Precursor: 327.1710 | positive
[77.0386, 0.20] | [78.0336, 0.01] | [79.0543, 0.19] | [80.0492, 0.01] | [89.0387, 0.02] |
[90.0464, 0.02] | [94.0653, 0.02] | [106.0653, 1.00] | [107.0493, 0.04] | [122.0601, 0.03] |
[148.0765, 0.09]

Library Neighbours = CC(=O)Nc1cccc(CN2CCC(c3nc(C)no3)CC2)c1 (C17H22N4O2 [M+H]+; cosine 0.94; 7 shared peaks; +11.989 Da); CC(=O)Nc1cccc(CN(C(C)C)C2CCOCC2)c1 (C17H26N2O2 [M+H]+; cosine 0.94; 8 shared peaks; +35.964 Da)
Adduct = [M+H]+
Candidate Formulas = C16H23FN2O4 (-1.4 ppm), C19H22N2O3 (+2.1 ppm), C9H23FN8O2S (-3.5 ppm), C16H26ClF3O (+4.0 ppm), C12H27N2O6P (+9.4 ppm); 39 CHNOPSFCl formulas within 10 ppm
Formula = C19H22N2O3
Smiles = CC(=O)Nc1cccc(COc2cccc(NC(=O)C(C)C)c2)c1
Instrument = Bruker timsTOF Pro 2
Collision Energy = 60 eV
Ccs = 174.9
